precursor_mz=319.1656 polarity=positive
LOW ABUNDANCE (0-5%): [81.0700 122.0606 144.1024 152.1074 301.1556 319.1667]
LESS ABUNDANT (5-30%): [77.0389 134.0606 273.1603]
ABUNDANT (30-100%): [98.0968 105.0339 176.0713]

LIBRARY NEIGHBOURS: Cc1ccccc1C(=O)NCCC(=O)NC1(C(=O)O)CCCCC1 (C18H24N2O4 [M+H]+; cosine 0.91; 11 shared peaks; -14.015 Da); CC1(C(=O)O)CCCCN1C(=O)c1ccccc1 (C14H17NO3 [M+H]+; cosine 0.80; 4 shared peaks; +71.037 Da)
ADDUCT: [M+H]+
CANDIDATE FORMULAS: C17H22N2O4 (+1.2 ppm), C17H23ClN4 (-8.8 ppm), C15H21F3N2O2 (+8.8 ppm); 33 CHNOPSFCl formulas within 10 ppm
FORMULA: C17H22N2O4
GROUPS: carboxylic acid, amide, benzene ring
SMILES: O=C(CCNC(=O)c1ccccc1)NC1(C(=O)O)CCCCC1
NAME: 1-[3-(phenylformamido)propanamido]cyclohexane-1-carboxylic acid
INSTRUMENT: Bruker timsTOF Pro 2
COLLISION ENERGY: 20/40/60 eV combined
CCS: 180.3
